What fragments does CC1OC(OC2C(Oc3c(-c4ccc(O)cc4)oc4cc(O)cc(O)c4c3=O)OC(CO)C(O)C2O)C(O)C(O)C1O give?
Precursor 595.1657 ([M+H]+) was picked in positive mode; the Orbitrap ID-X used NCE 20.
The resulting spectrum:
- Strong, > 30 %: 287.055
- Medium, 5–30 %: 85.028; 129.054; 71.049
- Weak, ≤ 5 %: 145.049
